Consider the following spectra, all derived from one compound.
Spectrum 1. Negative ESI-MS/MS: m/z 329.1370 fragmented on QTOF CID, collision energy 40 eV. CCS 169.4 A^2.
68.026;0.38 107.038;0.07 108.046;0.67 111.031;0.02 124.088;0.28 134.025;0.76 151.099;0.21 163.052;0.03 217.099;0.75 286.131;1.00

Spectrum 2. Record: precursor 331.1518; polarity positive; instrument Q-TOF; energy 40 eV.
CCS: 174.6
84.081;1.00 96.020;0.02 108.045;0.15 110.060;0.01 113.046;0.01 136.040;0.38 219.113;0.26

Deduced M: 330.1443 from 329.1370 as [M-H]-; 330.1445 from 331.1518 as [M+H]+.
{"formula": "C15H18N6O3", "fragments": "from the [M-H]- precursor, 286.131 C14H16N5O2-; 217.099 C12H13N2O2-; 134.025 C7H4NO2-; 108.046 C6H6NO-; 68.026 C2H2N3-", "smiles": "NC(=O)c1ncn(C2CCCN(C(=O)Cc3cncc(O)c3)C2)n1"}
